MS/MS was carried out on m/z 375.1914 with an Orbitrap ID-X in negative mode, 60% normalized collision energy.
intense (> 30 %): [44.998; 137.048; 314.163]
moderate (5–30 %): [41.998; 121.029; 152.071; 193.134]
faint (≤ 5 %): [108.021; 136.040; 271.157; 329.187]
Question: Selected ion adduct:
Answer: [M+HCOO]-
Question: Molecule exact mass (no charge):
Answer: 330.1943
Question: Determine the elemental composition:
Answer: C19H26N2O3
Question: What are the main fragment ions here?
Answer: 329.187 C19H25N2O3-, 314.163 C18H22N2O3-, 193.134 C11H17N2O-, 152.071 C8H10NO2-, 137.048 C7H7NO2-, 121.029 C7H5O2-, 41.998 CNO-
Question: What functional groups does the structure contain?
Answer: phenol, methoxy, urea, benzene ring
Question: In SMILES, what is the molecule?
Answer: COc1ccc(CNC(=O)NC23CC4CC(CC(C4)C2)C3)cc1O
